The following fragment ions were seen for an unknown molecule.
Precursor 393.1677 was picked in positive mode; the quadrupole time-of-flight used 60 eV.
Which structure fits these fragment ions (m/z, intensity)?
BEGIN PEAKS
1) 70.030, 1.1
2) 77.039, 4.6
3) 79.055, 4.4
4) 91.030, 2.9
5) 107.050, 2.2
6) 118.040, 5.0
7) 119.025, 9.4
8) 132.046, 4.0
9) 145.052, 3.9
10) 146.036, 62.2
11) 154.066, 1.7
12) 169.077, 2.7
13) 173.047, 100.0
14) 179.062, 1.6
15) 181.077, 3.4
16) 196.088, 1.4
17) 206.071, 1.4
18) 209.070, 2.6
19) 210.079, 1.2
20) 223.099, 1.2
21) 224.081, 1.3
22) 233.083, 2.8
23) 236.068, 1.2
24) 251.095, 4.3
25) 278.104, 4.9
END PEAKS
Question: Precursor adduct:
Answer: [M+H]+
Question: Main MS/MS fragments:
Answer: 278.104 C15H12N5O+, 173.047 C8H5N4O+, 119.025 C6H3N2O+
Question: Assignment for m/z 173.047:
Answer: C8H5N4O+
Question: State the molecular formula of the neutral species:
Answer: C20H20N6O3
Question: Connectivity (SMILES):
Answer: Cc1ccc(NC(=O)c2ccc(-n3cncn3)nc2)cc1C(=O)N1CCOCC1
Question: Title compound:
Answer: N-[4-methyl-3-(morpholine-4-carbonyl)phenyl]-6-(1H-1,2,4-triazol-1-yl)pyridine-3-carboxamide
